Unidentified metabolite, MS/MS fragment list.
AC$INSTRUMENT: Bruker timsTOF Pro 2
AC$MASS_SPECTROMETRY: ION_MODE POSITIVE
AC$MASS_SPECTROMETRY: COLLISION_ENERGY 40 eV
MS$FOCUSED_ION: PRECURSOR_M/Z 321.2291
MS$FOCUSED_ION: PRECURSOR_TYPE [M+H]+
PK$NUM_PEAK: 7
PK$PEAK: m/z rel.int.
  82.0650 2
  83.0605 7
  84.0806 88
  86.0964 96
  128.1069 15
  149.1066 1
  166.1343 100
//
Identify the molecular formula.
C17H28N4O2
Which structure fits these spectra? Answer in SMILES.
CC(=O)NC(CC(C)C)C(=O)N1CCC(c2c[nH]nc2C)CC1
